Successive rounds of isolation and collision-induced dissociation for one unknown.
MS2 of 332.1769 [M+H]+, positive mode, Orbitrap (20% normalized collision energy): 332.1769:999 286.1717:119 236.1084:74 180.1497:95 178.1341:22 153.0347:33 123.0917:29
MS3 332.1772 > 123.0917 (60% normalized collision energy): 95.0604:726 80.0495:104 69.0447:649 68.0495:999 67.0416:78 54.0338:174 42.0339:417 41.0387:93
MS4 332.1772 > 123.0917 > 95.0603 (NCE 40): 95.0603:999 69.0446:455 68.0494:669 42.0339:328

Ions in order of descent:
C18H23FN3O2+ -(C11H12FNO2)-> C7H11N2+ -(C2H4)-> C5H7N2+
Formula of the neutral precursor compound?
C18H22FN3O2
Suggested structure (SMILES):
CCn1cc(C2CCN(C(C(=O)O)c3ccccc3F)CC2)cn1
